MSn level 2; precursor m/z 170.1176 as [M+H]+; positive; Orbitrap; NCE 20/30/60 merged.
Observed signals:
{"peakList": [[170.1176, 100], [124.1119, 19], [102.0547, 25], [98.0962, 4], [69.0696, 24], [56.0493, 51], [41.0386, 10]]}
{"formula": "C9H15NO2", "groups": "carboxylic acid; tertiary amine", "smiles": "O=C(O)C1CCN1C1CCCC1"}
